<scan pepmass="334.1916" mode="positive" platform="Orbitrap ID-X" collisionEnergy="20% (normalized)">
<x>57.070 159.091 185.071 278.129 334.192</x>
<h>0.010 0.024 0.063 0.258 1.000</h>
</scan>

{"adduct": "[M+H]+", "formula": "C21H23N3O", "smiles": "c1cc(NC(=O)c2cnn(-c3ccccc3)c2C)ccc1C(C)(C)C"}
